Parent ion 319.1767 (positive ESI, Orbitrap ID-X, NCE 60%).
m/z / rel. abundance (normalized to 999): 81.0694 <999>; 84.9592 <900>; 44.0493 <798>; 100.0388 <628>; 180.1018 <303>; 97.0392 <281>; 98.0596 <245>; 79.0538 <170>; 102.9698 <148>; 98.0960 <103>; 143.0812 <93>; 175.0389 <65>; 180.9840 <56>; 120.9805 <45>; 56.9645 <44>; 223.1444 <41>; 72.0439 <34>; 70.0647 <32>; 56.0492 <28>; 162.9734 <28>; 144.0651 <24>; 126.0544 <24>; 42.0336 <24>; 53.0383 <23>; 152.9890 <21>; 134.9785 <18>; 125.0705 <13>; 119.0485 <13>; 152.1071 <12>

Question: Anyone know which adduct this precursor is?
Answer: [M+H]+
Question: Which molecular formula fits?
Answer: C16H22N4O3
Question: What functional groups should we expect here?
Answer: amide; lactam; pyrimidine
Question: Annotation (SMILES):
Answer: CN1CC(C(=O)NC2CCC(Oc3ncccn3)CC2)CC1=O
